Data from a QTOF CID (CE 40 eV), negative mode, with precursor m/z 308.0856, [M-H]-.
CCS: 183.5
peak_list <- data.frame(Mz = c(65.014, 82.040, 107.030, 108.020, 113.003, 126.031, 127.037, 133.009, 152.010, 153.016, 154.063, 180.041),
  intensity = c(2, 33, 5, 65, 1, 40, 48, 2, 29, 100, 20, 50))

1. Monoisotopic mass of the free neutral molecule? 309.0925
2. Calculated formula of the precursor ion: C14H12F2N3O3-
3. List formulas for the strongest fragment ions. 180.041 C7H6N3O3-, 153.016 C8H3F2O-, 127.037 C7H5F2-, 126.031 C4H4N3O2-, 108.020 C4H2N3O-
4. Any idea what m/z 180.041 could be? C7H6N3O3-
5. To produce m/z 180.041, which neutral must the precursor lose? C7H6F2
6. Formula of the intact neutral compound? C14H13F2N3O3
7. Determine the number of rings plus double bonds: 9
8. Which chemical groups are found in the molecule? ester; amide; benzene ring; pyrazole; aryl fluoride
9. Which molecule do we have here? ethyl 5-[2-(3,4-difluorophenyl)acetamido]-1H-pyrazole-3-carboxylate
10. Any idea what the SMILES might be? c1(NC(=O)Cc2ccc(F)c(F)c2)cc(C(=O)OCC)n[nH]1
